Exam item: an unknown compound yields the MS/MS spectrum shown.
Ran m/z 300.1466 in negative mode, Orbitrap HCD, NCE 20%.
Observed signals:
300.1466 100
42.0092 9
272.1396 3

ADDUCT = [M-H]-
FORMULA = C15H19N5O2
SMILES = CC(C)Oc1ccc(C(=O)N2CCC(c3nn[nH]n3)C2)cc1
